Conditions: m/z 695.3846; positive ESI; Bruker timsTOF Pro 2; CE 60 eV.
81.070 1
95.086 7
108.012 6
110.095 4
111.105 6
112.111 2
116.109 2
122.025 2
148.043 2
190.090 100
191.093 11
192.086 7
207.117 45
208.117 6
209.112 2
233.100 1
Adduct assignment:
[2M+H]+
Neutral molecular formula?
C15H29N3O4S
Give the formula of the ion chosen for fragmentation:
C30H59N6O8S2+
Which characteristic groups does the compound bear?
alcohol, sulfonamide, urea, piperidine
Proposed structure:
CS(=O)(=O)N1CCC(NC(=O)NC2CCC(O)CC2)C(CC)C1
